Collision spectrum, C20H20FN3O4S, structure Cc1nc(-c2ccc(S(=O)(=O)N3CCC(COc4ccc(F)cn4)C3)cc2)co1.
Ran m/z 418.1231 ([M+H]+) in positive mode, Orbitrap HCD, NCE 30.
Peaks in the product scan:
82.0649	130	C5H8N+
114.0347	21	C5H5FNO+
158.0601	48	C10H8NO+
174.0548	70
179.0977	49	C10H12FN2+
186.0660	142
222.0218	999	C10H8NO3S+
251.0483	263	C11H11N2O3S+
259.0549	21	C10H12FN2O3S+
305.0954	287	C15H17N2O3S+
418.1224	98	C20H21FN3O4S+
